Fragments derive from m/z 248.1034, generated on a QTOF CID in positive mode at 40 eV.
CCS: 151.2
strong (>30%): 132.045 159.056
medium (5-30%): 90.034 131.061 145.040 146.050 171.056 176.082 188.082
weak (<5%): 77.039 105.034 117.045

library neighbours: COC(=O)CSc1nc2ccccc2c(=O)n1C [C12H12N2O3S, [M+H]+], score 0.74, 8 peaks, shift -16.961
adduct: [M+H]+
formula: C12H13N3O3
fragments: 188.082 C10H10N3O+, 159.056 C9H7N2O+, 145.040 C8H5N2O+
neutral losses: C2H4O2 (acetic acid) to 188.082
rdbe: 8
name: 3-[methyl(4-oxo-3,4-dihydroquinazolin-2-yl)amino]propanoic acid
smiles: CN(CCC(=O)O)c1nc2ccccc2c(=O)[nH]1
